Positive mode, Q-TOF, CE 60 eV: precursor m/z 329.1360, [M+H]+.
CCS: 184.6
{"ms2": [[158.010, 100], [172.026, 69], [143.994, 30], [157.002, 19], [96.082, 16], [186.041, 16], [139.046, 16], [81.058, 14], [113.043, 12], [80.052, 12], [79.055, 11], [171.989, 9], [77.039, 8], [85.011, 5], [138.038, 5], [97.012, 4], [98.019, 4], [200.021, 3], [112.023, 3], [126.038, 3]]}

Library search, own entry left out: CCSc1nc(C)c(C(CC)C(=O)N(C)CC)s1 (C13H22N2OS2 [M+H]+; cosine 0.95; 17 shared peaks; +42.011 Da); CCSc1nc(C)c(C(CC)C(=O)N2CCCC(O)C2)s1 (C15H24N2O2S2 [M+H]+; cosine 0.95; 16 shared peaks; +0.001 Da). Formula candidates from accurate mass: C17H19F3O3 (+0.3 ppm), C15H24N2O2S2 (+2.4 ppm), C12H17FN6O4 (-2.5 ppm), C15H18F6O (+7.7 ppm); 57 CHNOPSFCl formulas within 10 ppm. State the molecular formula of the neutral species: C15H24N2O2S2. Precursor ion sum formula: C15H25N2O2S2+. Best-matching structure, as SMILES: CCSc1nc(C)c(C(CC)C(=O)NCC(O)C2CC2)s1.
